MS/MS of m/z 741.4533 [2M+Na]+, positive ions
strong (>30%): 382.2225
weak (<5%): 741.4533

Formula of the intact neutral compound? C19H29N5O2
Instrument: Bruker timsTOF Pro 2
Energy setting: 20 eV
CCS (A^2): 272.6
